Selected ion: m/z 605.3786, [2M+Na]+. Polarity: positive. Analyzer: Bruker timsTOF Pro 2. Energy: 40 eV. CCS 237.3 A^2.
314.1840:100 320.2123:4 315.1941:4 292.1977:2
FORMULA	C16H25N3O2
FRAGMENTS	314.1840 C16H25N3NaO2+
